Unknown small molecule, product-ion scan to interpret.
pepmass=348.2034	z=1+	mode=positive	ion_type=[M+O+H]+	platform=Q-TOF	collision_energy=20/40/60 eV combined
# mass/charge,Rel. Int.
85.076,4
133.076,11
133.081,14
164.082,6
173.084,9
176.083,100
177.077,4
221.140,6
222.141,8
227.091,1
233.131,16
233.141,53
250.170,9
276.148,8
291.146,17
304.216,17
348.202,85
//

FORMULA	C17H25N5O2
RDBE	8
SMILES	CN1CCN(c2ncc3c(n2)CCN(C(=O)OC2CCC2)C3)CC1
